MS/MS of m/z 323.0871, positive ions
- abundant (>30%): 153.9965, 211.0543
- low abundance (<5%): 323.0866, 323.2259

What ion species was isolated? [M+H]+. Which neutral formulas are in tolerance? C11H18ClF3O5 (+1.0 ppm), C14H20ClFO3S (-2.3 ppm), C15H15FN2O3S (+3.4 ppm), C8H15F4N4O3P (-6.1 ppm); 86 CHNOPSFCl formulas within 10 ppm. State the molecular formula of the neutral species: C15H15FN2O3S. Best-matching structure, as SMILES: CC(CNC(=O)c1cc(C(N)=O)cs1)Oc1ccc(F)cc1. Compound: N2-[2-(4-fluorophenoxy)propyl]thiophene-2,4-dicarboxamide. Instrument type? Bruker timsTOF Pro 2. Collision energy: 20 eV. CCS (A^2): 246.4.
